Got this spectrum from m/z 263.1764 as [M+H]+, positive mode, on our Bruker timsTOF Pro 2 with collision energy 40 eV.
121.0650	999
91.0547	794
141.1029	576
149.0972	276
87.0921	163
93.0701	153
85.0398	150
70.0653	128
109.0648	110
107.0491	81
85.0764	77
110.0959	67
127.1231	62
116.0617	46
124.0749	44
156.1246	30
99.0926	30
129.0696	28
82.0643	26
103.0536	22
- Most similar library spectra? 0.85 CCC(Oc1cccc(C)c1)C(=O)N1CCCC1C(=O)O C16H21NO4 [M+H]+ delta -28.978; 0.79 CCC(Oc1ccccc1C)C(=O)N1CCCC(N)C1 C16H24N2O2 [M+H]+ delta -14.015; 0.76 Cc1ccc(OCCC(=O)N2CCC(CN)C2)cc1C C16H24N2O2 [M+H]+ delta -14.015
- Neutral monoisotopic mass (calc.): 262.1681
- Candidate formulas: C12H23FN2O3 (-0.6 ppm), C8H22N8S (+1.2 ppm), C15H22N2O2 (+3.8 ppm), C12H26N2O2S (-9.1 ppm); 8 CHNOPSFCl formulas within 10 ppm
- MolecularFormula: C15H22N2O2
- Top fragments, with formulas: 149.0972 C10H13O+; 141.1029 C7H13N2O+; 121.0650 C8H9O+; 93.0701 C7H9+; 91.0547 C7H7+; 87.0921 C4H11N2+; 85.0398 C3H5N2O+; 70.0653 C4H8N+
- Informative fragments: 70.0653 = pyrrolinium (proline/pyrrolidine immonium)
- Functional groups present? amide; primary amine; benzene ring; pyrrolidine
- Write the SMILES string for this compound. CCC(Oc1cccc(C)c1)C(=O)N1CCC(N)C1
